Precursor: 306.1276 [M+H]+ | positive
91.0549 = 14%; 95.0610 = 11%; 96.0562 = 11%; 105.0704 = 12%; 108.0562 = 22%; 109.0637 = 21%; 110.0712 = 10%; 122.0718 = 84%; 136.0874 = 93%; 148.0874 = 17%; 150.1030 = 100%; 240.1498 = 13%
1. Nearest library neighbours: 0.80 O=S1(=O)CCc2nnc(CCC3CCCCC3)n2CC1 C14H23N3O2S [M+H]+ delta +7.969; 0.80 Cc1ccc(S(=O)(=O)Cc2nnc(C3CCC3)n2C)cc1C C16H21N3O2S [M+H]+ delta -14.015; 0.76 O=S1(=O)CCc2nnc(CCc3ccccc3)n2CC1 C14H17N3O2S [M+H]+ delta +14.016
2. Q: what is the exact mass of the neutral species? 305.1198
3. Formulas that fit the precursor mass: C10H22F3N3S2 (-1.3 ppm), C15H19N3O2S (+1.7 ppm), C7H15F4N7O2 (-6.6 ppm); 39 CHNOPSFCl formulas within 10 ppm
4. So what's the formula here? C15H19N3O2S
5. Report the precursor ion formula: C15H20N3O2S+
6. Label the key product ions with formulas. 240.1498 C15H18N3+, 150.1030 C8H12N3+, 148.0874 C8H10N3+, 136.0874 C7H10N3+, 122.0718 C6H8N3+, 108.0562 C5H6N3+, 105.0704 C8H9+, 91.0549 C7H7+
7. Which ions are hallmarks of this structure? 91.0549 = benzyl/tropylium
8. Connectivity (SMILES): O=S1(=O)CCc2nnc(CCCc3ccccc3)n2CC1
9. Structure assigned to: 3-(3-phenylpropyl)-5H,6H,8H,9H-7lambda6-[1,2,4]triazolo[4,3-d][1,4]thiazepine-7,7-dione
10. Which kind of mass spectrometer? Bruker timsTOF Pro 2
11. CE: 60 eV
12. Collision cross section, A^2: 169.1
